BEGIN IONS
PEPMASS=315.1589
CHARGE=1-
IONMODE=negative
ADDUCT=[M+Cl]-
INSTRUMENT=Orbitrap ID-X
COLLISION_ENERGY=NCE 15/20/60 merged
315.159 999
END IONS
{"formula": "C14H24N4O2", "precursor_ion": "C14H24ClN4O2-"}
